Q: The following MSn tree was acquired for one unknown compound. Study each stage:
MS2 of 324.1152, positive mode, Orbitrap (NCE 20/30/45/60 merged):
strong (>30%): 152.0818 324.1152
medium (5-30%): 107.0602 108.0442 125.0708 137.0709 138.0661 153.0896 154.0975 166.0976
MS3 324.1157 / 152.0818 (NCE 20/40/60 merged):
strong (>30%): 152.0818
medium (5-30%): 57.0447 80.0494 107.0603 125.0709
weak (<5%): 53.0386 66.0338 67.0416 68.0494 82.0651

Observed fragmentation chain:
C15H16F2N3O3+, minus C8H6F2O2 gives C7H10N3O+
adduct: [M+H]+
formula: C15H15F2N3O3
smiles: Fc1cc(F)cc(OCC(=O)N2CCc3c(n(C)[nH]c3=O)C2)c1
